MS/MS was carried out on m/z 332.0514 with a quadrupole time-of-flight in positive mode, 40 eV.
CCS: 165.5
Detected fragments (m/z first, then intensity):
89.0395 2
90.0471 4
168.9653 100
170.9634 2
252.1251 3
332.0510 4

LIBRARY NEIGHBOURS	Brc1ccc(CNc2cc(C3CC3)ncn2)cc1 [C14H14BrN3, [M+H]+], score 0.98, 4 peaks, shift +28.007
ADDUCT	[M+H]+
FORMULA	C14H14BrN5
SMILES	CN(C)c1ncnc2c1ncn2Cc1ccccc1Br
